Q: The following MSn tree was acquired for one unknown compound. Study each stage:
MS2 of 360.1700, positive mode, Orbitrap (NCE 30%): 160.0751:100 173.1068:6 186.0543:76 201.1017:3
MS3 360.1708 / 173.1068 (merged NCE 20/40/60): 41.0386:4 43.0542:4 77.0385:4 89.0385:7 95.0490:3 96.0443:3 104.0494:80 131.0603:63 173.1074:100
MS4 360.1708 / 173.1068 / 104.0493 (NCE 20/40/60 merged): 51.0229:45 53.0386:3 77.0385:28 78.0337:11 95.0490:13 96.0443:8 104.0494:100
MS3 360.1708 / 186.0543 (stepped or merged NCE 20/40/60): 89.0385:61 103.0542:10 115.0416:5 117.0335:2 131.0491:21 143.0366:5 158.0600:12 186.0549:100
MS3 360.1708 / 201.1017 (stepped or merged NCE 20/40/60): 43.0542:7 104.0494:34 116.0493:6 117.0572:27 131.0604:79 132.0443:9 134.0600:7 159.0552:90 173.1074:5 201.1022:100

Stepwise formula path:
C22H22N3O2+, minus C11H9NO2 gives C11H13N2+
C22H22N3O2+, minus C11H14N2 gives C11H8NO2+
C22H22N3O2+, minus C10H9NO gives C12H13N2O+
{"adduct": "[M+H]+", "formula": "C22H21N3O2", "smiles": "c12cccc(NC(=O)c3cn(C)c(=O)c4ccccc34)c1ccn2C(C)C"}
